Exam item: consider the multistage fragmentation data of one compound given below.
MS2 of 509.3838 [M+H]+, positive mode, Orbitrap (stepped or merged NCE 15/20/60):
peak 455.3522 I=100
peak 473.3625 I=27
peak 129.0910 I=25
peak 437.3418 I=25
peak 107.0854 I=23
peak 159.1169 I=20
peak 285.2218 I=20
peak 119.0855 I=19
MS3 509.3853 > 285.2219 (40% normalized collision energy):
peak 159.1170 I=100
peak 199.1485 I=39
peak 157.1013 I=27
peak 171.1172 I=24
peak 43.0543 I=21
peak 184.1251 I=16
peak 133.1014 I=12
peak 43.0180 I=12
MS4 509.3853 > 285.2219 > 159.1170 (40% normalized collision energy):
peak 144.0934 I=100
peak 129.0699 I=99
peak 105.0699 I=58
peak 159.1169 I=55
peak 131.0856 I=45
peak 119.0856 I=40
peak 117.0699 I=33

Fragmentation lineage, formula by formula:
C30H53O6+ -(C10H24O5)-> C20H29O+ -(C8H14O)-> C12H15+
Q: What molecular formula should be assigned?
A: C30H52O6
Q: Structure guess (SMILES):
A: C1(C(CO)CCC(O)C(C)(C)O)CCC2(C)C3=C(CC(O)C12C)C1(C)CC(O)C(O)C(C)(C)C1CC3
Q: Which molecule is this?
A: Fasciculol C
